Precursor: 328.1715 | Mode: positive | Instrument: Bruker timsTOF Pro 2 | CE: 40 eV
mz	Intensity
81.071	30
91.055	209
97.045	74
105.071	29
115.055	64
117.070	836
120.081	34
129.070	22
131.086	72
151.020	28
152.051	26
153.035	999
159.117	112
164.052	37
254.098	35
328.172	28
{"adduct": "[M+H]+", "neutral_mass": "327.1635", "precursor_ion": "C20H23FNO2+", "fragments": "254.098 C16H13FNO+, 164.052 C9H7FNO+, 153.035 C8H6FO2+, 120.081 C8H10N+, 115.055 C9H7+, 97.045 C6H6F+, 91.055 C7H7+, 81.071 C6H9+", "diagnostic_ions": "91.055 = benzyl/tropylium", "formula": "C20H22FNO2", "rdbe": "10", "groups": "carboxylic acid, tertiary amine, benzene ring, pyrrolidine, aryl fluoride", "name": "2-[(2,2-dimethyl-4-phenylpyrrolidin-1-yl)methyl]-5-fluorobenzoic acid", "smiles": "CC1(C)CC(c2ccccc2)CN1Cc1ccc(F)cc1C(=O)O"}
